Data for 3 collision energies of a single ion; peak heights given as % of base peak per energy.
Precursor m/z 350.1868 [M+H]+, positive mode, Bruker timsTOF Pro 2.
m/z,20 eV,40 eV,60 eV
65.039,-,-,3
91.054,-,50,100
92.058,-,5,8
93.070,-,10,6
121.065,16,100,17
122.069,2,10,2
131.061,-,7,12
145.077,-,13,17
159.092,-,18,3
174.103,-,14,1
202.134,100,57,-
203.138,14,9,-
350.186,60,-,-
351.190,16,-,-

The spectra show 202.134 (C12H16N3+) as the strongest signal at low energy, with 91.054 (C7H7+) taking its place at high energy.
1. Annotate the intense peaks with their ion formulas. 202.134 C12H16N3+; 174.103 C10H12N3+; 159.092 C10H11N2+; 145.077 C9H9N2+; 131.061 C8H7N2+; 121.065 C8H9O+; 93.070 C7H9+; 91.054 C7H7+
2. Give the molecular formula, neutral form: C21H23N3O2
3. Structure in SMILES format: COc1ccccc1CC(=O)N1CCCN(c2ccccc2C#N)CC1
4. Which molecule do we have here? 2-{4-[2-(2-methoxyphenyl)acetyl]-1,4-diazepan-1-yl}benzonitrile
